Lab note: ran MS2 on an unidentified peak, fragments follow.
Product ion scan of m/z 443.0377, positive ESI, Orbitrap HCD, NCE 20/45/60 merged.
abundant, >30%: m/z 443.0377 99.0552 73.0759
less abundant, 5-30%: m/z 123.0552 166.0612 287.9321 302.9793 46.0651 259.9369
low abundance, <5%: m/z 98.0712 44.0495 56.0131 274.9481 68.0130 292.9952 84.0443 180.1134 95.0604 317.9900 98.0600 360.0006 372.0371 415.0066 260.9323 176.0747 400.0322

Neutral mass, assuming [M+H]+: 443.0377 - 1.0073 = 442.0304 Da.
The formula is C16H16FIN4O2 (+0.5 ppm, RDBE 10).
Proposed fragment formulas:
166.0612 C7H8N3O2+, loss of C9H9FIN
123.0552 C6H7N2O+, loss of C10H10FIN2O
73.0759 C3H9N2+, loss of C13H8FIN2O2
46.0651 C2H8N+, loss of C14H9FIN3O2
44.0495 C2H6N+, loss of C14H11FIN3O2
Matched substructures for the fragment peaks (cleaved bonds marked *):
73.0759 *N=CN(C)C
The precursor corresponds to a C16H16FIN4O2 species with structure CN(C)C=Nc1cc(=O)n(C2CC2)c(=O)n1-c1ccc(I)cc1F.
